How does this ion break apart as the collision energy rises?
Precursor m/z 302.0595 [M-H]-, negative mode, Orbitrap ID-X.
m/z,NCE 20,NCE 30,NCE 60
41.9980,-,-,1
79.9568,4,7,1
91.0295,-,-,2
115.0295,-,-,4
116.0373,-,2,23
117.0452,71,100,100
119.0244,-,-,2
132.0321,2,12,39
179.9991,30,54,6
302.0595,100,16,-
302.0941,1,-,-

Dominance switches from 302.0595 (C14H12N3O3S-) to 117.0452 (C7H5N2-) across the collision energy range.
1. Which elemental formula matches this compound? C14H13N3O3S
2. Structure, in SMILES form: c12ncccc1c(S(=O)(=O)Nc1ccccc1OC)c[nH]2
